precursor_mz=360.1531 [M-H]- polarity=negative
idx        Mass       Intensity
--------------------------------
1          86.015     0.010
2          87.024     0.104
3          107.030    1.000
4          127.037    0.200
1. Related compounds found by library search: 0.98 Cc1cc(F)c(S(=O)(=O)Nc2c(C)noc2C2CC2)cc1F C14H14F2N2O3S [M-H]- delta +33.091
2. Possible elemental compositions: C19H21F2N3O2 (+0.5 ppm), C13H23N5O7 (+1.7 ppm), C16H28ClN3O2S (+3.6 ppm), C15H27ClF3NO3 (-7.7 ppm); 64 CHNOPSFCl formulas within 10 ppm
3. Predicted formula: C19H21F2N3O2
4. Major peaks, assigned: 127.037 C7H5F2-; 107.030 C7H4F-; 87.024 C7H3-
5. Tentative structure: Cc1ccc(F)c(C(=O)NC2CCOC2c2ccnn2CC2CC2)c1F
6. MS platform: Bruker timsTOF Pro 2
7. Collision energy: 60 eV
8. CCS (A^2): 186.5
